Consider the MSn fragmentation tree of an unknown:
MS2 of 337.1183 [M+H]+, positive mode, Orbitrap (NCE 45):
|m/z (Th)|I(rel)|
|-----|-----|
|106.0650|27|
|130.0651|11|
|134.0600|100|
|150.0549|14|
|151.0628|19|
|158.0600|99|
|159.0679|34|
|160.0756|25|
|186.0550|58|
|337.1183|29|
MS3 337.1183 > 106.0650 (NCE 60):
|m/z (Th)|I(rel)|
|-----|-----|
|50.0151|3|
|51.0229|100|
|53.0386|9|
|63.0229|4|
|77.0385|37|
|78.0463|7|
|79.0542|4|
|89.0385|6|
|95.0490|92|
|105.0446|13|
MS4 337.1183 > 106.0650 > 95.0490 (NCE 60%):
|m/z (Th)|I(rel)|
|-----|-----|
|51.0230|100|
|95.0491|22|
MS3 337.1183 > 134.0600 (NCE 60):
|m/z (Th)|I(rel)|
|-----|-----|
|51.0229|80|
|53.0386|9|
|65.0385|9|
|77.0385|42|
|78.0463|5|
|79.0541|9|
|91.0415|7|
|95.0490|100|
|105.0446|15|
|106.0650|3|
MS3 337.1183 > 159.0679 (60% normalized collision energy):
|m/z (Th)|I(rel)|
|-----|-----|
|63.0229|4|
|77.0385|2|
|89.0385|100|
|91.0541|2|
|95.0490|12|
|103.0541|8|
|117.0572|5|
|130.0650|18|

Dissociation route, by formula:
C19H17N2O4+ -(C12H9NO4)-> C7H8N+
C19H17N2O4+ -(C11H9NO3)-> C8H8NO+
C19H17N2O4+ -(C9H8NO3)-> C10H9NO+
- Anyone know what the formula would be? C19H16N2O4
- Name: CeMMEC13
- Resolved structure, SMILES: Cn1c(=O)cc(C(=O)Nc2ccc3c(c2)OCCO3)c2ccccc21
